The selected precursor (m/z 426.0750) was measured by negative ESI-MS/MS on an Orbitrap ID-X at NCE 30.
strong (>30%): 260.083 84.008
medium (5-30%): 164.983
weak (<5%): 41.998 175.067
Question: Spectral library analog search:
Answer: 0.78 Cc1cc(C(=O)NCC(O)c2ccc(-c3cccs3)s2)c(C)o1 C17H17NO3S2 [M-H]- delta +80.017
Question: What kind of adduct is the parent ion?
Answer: [M-H]-
Question: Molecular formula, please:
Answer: C21H18FN3O2S2
Question: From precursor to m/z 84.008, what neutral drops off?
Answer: C18H15FN2S2
Question: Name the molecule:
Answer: N-(2-{[2,2'-bithiophene]-5-yl}-2-hydroxyethyl)-3-(4-fluorophenyl)-1-methyl-1H-pyrazole-5-carboxamide
Question: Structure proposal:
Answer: Cn1nc(-c2ccc(F)cc2)cc1C(=O)NCC(O)c1ccc(-c2cccs2)s1
